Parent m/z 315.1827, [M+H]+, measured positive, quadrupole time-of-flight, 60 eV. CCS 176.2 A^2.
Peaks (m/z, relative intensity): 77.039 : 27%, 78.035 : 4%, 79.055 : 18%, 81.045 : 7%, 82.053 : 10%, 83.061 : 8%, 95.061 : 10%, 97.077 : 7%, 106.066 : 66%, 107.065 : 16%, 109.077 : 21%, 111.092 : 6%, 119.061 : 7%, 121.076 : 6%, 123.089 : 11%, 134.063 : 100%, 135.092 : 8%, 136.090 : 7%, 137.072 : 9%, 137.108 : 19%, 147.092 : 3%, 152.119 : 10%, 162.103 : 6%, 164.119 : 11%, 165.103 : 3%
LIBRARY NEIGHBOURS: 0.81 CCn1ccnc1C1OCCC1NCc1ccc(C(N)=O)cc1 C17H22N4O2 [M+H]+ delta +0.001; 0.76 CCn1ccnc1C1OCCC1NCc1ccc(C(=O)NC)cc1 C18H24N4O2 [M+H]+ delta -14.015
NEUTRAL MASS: 314.1743
CANDIDATE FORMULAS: C10H22N10S (+1.5 ppm), C17H22N4O2 (+3.7 ppm), C9H27ClN8S (-4.4 ppm); 26 CHNOPSFCl formulas within 10 ppm
FORMULA: C17H22N4O2
FRAGMENTS: 134.063 C8H8NO+; 106.066 C7H8N+; 77.039 C6H5+
RDBE: 9
SMILES: C(=O)(Cc1ccc(C)nc1)NC1CCOC1c1nccn1CC
